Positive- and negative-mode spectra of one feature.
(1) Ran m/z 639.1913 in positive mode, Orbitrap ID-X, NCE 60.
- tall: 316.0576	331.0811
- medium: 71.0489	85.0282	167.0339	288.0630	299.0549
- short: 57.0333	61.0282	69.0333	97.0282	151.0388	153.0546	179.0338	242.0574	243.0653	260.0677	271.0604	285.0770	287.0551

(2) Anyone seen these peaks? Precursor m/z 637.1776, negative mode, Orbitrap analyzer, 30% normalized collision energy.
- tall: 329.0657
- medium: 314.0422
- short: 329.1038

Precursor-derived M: 638.1840 from 639.1913 as [M+H]+; 638.1849 from 637.1776 as [M-H]-.
1. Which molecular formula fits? C29H34O16
2. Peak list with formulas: from the [M+H]+ precursor, 331.0811 C17H15O7+, 316.0576 C16H12O7+, 288.0630 C15H12O6+, 85.0282 C4H5O2+, 71.0489 C4H7O+
3. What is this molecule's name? Ombuoside
4. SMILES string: COc1cc(O)c2c(=O)c(OC3OC(COC4OC(C)C(O)C(O)C4O)C(O)C(O)C3O)c(-c3ccc(OC)c(O)c3)oc2c1
5. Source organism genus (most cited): Gynostemma
